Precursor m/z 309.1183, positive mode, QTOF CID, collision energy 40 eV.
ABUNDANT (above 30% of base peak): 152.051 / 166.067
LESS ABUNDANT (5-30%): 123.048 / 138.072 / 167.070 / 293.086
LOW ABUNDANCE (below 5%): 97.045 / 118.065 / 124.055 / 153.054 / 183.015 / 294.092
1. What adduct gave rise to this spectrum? [M+H]+
2. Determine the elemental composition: C14H17FN4OS
3. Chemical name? 4-(dimethylamino)-3-fluoro-N-[5-(propan-2-yl)-1,3,4-thiadiazol-2-yl]benzamide
4. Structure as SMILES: CC(C)c1nnc(NC(=O)c2ccc(N(C)C)c(F)c2)s1
